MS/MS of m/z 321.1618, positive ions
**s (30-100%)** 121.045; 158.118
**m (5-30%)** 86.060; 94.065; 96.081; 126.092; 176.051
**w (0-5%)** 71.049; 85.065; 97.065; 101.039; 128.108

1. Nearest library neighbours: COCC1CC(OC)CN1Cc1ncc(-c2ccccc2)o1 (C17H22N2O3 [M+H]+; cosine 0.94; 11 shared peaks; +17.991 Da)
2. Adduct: [M+H]+
3. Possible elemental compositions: C17H21FN2O3 (+2.8 ppm), C12H22ClFN6O (+5.5 ppm), C20H20N2O2 (+6.4 ppm); 36 CHNOPSFCl formulas within 10 ppm
4. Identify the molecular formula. C17H21FN2O3
5. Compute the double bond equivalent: 8
6. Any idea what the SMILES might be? COCC1CC(OC)CN1Cc1ncc(-c2ccccc2F)o1
7. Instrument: Bruker timsTOF Pro 2
8. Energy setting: 40 eV
9. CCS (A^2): 175.1
